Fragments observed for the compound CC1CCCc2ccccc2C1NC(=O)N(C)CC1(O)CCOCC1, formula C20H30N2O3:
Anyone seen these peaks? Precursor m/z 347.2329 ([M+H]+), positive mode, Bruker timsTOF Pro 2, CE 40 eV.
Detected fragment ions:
79.055 (int. 2) = C6H7+; 91.055 (int. 2) = C7H7+; 97.066 (int. 37) = C6H9O+; 98.097 (int. 7) = C6H12N+; 110.097 (int. 9) = C7H12N+; 115.055 (int. 5) = C9H7+; 117.070 (int. 100) = C9H9+; 128.108 (int. 49) = C7H14NO+; 131.086 (int. 2) = C10H11+; 141.103 (int. 4) = C7H13N2O+; 146.118 (int. 6) = C7H16NO2+; 159.118 (int. 32) = C12H15+; 171.113 (int. 8) = C8H15N2O2+
